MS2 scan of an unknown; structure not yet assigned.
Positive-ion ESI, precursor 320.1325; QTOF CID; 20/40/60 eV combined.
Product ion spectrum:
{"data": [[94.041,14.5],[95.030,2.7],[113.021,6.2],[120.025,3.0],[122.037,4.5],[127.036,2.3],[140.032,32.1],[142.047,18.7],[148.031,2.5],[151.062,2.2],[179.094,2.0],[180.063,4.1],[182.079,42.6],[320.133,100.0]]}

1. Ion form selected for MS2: [M+H]+
2. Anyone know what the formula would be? C15H15F2N5O
3. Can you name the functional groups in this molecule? amide; aniline nitrogen; benzene ring; pyrrolidine; aryl fluoride
4. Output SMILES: C1CN(c2ccc(F)cc2F)CC1NC(=O)c1nccnc1N
